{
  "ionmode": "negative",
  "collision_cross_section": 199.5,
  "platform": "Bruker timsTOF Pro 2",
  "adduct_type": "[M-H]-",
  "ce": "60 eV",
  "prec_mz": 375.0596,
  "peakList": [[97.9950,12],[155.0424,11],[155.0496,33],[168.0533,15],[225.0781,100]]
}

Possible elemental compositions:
C16H16N4O3S2 (+1.3 ppm), C13H14F6N2O2S (-3.0 ppm), C13H14F2N4O5S (+4.2 ppm); 177 CHNOPSFCl formulas within 10 ppm
What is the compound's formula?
C16H16N4O3S2
Fragmentation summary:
97.9950 C3H2N2S-
Can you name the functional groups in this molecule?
amide, sulfone, benzene ring, imidazole, thiazole
Which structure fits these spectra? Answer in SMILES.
Cc1nc2cc(C(=O)Nc3nccs3)ccc2n1C1CCS(=O)(=O)C1
